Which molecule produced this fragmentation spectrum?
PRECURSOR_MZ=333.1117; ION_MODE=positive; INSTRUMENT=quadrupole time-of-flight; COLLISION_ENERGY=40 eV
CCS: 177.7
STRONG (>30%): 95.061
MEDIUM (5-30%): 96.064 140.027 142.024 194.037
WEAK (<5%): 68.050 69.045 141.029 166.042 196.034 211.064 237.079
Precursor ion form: [M+H]+
Major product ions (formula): 237.079 C12H14ClN2O+, 194.037 C10H9ClNO+, 140.027 C7H7ClN+, 95.061 C5H7N2+, 68.050 C4H6N+
m/z 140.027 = C7H7ClN+
Neutral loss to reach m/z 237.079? C4H4N2O
Which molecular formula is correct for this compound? C16H17ClN4O2
functional_groups: amide, lactam, benzene ring, pyrazole, aryl chloride
Give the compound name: N-[1-(4-chlorophenyl)-2-oxopyrrolidin-3-yl]-2-(1H-pyrazol-1-yl)propanamide
Assigned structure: CC(C(=O)NC1CCN(c2ccc(Cl)cc2)C1=O)n1cccn1
